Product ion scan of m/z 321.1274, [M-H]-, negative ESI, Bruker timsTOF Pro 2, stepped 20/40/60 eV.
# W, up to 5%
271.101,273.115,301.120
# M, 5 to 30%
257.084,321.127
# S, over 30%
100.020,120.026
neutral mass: 322.1342
formula: C17H15FN6
fragments: 257.084 C16H9N4-, 120.026 C7H3FN-, 100.020 C7H2N-
smiles: Cc1ccc(NCc2cc(C#N)ccc2F)cc1-n1nnnc1C
